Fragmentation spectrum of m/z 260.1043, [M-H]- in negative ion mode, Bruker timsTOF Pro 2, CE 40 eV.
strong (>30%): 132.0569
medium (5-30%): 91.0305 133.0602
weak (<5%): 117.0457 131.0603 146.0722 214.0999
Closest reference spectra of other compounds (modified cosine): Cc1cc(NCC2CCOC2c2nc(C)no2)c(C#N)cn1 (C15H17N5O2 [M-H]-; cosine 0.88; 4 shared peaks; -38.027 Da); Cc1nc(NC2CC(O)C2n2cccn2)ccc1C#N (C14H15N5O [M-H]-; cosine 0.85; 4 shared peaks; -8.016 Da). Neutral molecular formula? C13H15N3O3. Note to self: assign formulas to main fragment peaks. 214.0999 C12H12N3O-, 132.0569 C7H6N3-. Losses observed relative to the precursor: CH2O2 (formic acid (or H2O + CO)) to 214.0999. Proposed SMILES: Cc1nc(N2CCCC(O)(C(=O)O)C2)ccc1C#N.
